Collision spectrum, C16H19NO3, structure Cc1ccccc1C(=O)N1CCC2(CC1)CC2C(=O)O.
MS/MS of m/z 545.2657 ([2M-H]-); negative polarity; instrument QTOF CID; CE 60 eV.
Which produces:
mz <- c(272.133, 228.140, 226.126, 212.108, 136.078, 134.063, 91.056)
intensity <- c(0.535, 1.000, 0.092, 0.463, 0.057, 0.107, 0.359)
ion <- c(NA, "C15H18NO-", NA, "C14H14NO-", "C8H10NO-", "C8H8NO-", "C7H7-")
